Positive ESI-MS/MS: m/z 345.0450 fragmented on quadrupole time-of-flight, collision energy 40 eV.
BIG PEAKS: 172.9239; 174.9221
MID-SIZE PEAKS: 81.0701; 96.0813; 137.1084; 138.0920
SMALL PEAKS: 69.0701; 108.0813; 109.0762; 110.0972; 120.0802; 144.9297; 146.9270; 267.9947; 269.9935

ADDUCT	[M+H]+
FORMULA	C13H17BrN2O4
SMILES	CNC(=O)CC1(O)CCCN(C(=O)c2coc(Br)c2)C1
NAME	2-[1-(5-bromofuran-3-carbonyl)-3-hydroxypiperidin-3-yl]-N-methylacetamide
